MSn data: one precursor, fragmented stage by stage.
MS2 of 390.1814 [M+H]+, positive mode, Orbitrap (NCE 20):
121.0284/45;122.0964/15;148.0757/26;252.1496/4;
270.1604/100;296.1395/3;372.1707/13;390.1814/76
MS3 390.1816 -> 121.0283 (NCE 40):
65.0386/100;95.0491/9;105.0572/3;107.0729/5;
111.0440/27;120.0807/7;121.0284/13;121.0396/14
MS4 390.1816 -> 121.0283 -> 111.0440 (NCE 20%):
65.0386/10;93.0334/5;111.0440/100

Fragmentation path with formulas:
C23H24N3O3+ -(C16H19N3O)-> C7H5O2+
Q: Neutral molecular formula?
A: C23H23N3O3
Q: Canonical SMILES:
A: N(C)(C)c1cccc(C(=O)Nc2ccc(C)c(NC(=O)c3ccc(O)cc3)c2)c1
